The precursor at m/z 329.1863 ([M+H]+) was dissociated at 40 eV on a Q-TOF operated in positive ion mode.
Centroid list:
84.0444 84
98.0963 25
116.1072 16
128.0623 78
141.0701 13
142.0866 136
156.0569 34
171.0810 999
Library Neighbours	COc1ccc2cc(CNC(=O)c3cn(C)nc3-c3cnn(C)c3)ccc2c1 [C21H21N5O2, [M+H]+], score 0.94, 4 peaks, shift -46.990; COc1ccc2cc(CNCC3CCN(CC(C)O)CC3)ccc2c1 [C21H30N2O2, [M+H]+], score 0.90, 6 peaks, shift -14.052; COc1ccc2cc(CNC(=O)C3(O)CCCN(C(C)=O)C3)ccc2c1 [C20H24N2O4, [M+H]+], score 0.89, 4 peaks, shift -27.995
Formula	C19H24N2O3
Fragments	171.0810 C12H11O+; 156.0569 C11H8O+; 142.0866 C7H12NO2+; 128.0623 C10H8+; 84.0444 C4H6NO+
Smiles	COc1ccc2cc(CNC(=O)N3CC(C)OC(C)C3)ccc2c1
